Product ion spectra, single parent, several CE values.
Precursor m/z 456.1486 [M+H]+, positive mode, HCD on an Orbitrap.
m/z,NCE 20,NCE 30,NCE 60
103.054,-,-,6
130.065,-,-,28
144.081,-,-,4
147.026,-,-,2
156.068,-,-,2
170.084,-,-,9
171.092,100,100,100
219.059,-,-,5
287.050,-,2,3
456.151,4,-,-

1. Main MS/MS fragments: 171.092 C11H11N2+
2. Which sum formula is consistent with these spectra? C25H21N5O2S
3. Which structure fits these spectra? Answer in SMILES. Cn1ccnc1C(NC(=O)c1cnc2sc(Cc3ccccc3)cn2c1=O)c1ccccc1
